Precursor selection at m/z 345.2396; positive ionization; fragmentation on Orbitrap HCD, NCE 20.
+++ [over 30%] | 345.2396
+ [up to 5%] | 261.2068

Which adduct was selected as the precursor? [M+H]+
Which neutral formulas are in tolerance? C18H28N6O (-0.4 ppm), C23H30F2 (+2.2 ppm), C17H32F4O2 (-4.4 ppm); 9 CHNOPSFCl formulas within 5 ppm
What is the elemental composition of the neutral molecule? C18H28N6O
Structure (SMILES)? c1(N2CCN(Cc3nnc(C)o3)CC2)cc(CC)nc(C(C)(C)C)n1
